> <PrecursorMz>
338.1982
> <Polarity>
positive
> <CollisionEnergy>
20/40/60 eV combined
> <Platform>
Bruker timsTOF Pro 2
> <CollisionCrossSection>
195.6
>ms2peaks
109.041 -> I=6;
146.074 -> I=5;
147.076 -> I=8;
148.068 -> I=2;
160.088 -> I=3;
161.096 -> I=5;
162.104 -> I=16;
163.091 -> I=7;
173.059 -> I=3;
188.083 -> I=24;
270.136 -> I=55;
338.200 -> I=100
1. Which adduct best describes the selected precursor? [M+H]+
2. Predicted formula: C19H23N5O
3. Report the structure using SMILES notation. Cc1c(C(=O)Nc2ccc3c(c2)nc(C)n3C)cnn1C1CCCC1
4. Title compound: 1-cyclopentyl-N-(1,2-dimethyl-1H-1,3-benzodiazol-5-yl)-5-methyl-1H-pyrazole-4-carboxamide
